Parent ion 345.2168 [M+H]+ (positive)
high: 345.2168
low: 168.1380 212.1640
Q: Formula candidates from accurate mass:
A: C17H32ClF3O (+0.4 ppm), C18H30F2N2S (-0.7 ppm), C20H28N2O3 (-1.4 ppm), C15H31F3N2OS (-4.1 ppm); 15 CHNOPSFCl formulas within 5 ppm
Q: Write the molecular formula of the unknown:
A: C20H28N2O3
Q: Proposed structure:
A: OC(COc1ccc2cc[nH]c2c1)CN1CCC2(CCOCC2)CC1
Q: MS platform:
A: Orbitrap ID-X
Q: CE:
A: 20% (normalized)
